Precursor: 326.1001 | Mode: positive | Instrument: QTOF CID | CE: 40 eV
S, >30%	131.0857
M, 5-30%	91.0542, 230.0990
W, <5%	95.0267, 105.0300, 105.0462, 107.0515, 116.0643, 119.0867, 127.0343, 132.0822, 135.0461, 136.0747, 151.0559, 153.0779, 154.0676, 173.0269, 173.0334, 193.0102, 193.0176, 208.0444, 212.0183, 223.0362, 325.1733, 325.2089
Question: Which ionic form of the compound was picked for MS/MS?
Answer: [M+Na]+
Question: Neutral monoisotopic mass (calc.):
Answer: 303.1105
Question: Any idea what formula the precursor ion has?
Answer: C14H19F2NNaO2S+
Question: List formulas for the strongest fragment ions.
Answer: 193.0102 C5H8F2NaO2S+, 173.0269 C8H8NNaS+, 131.0857 C10H11+, 91.0542 C7H7+
Question: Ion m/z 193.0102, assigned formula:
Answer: C5H8F2NaO2S+
Question: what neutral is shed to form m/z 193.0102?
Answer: C9H11N
Question: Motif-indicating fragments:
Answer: 91.0542 = benzyl/tropylium
Question: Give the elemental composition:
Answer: C14H19F2NO2S
Question: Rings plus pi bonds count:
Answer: 5
Question: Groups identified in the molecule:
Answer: sulfonamide; benzene ring
Question: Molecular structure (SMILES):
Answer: CC(F)(F)CCS(=O)(=O)NC1CCCc2ccccc21
